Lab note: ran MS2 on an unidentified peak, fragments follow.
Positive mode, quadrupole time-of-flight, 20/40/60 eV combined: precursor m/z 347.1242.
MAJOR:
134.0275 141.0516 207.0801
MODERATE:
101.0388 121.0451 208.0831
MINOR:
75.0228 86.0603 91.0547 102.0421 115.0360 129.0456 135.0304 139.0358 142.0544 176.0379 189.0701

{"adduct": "[M+H]+", "precursor_ion": "C15H21F2N2O3S+", "fragments": "207.0801 C7H15N2O3S+; 141.0516 C8H7F2+; 134.0275 C4H8NO2S+; 121.0451 C8H6F+; 101.0388 C8H5+", "formula": "C15H20F2N2O3S", "groups": "amide, sulfonamide, benzene ring, aryl fluoride", "smiles": "CC(c1ccc(F)c(F)c1)N(C)C(=O)CCN1CCCS1(=O)=O"}
